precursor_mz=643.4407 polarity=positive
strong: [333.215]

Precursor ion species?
[2M+Na]+
Monoisotopic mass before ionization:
310.2256
Which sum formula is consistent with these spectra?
C17H30N2O3
Unsaturation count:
4
Elucidated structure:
CN(CC(=O)N1CCCC2C(O)C(C)(C)C21)C1CCCC1O
Instrument:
Bruker timsTOF Pro 2
Collision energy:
stepped 20/40/60 eV
Collision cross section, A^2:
253.8
